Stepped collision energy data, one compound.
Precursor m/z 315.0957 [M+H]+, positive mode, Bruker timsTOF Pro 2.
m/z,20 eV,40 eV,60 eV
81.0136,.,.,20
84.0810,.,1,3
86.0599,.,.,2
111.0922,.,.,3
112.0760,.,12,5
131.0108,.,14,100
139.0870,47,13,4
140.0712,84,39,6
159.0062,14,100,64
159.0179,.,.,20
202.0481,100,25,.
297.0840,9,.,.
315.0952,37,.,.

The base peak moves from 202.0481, C9H7F3NO+, at the lowest energy to 131.0108, C6H2F3+, at the highest.
FRAGMENTS	202.0481 C9H7F3NO+, 159.0062 C7H2F3O+, 139.0870 C7H11N2O+, 131.0108 C6H2F3+, 112.0760 C6H10NO+
FORMULA	C14H13F3N2O3
SMILES	O=C(NCCN1C(=O)CCCC1=O)c1cc(F)c(F)c(F)c1
